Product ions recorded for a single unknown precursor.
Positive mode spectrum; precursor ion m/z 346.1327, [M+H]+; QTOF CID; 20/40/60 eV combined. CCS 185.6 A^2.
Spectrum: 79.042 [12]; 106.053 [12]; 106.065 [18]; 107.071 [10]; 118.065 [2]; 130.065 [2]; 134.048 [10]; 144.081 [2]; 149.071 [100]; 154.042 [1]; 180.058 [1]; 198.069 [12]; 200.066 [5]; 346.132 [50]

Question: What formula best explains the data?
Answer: C18H20ClN3O2
Question: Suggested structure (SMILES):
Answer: CC(NC(=O)N1CCOC(c2ccccc2Cl)C1)c1cccnc1
Question: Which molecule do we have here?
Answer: 2-(2-chlorophenyl)-N-[1-(pyridin-3-yl)ethyl]morpholine-4-carboxamide
